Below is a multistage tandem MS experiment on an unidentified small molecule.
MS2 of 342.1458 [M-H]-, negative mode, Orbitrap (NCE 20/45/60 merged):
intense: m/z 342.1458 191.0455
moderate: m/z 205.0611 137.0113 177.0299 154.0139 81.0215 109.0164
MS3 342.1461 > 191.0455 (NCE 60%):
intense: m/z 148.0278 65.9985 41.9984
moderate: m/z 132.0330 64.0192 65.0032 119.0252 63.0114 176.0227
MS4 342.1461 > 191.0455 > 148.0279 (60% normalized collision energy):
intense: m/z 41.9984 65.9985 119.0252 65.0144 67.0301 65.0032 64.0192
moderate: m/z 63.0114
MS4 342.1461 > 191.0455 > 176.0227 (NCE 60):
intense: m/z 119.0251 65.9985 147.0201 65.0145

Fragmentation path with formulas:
C18H20N3O4- -(C9H13NO)-> C9H7N2O3- -(C2H3O)-> C7H4N2O2-
C18H20N3O4- -(C9H13NO)-> C9H7N2O3- -(CH3)-> C8H4N2O3-
formula	C18H21N3O4
smiles	COc1cccc(N2CCN(C(=O)c3c[nH]c(=O)cc3OC)CC2)c1
